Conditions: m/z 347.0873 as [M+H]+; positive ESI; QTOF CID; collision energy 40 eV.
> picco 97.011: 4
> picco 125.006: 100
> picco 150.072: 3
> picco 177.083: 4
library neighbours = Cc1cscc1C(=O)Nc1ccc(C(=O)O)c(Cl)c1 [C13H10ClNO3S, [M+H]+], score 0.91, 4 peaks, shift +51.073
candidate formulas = C17H15FN2O3S (+3.7 ppm), C20H14N2O2S (+7.0 ppm), C12H24ClO5PS (+8.6 ppm), C11H17ClF6O3 (+8.6 ppm); 111 CHNOPSFCl formulas within 10 ppm
formula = C17H15FN2O3S
fragments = 177.083 C10H10FN2+
smiles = Cc1ccsc1C(=O)NC(Cc1c[nH]c2cc(F)ccc12)C(=O)O
